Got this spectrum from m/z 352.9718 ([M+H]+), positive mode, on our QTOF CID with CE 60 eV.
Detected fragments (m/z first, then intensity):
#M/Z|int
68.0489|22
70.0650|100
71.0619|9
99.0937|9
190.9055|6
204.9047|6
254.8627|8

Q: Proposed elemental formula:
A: C11H14BrClN2O2S
Q: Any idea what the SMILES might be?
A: C1NCCC1N(C)S(=O)(=O)c1ccc(Br)cc1Cl
